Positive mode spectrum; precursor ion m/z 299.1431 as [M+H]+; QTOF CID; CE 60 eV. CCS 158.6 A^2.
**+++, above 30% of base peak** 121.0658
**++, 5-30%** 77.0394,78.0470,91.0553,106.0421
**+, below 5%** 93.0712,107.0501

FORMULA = C14H22N2O3S
SMILES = COc1ccc(CNS(=O)(=O)N2CCCCC2C)cc1
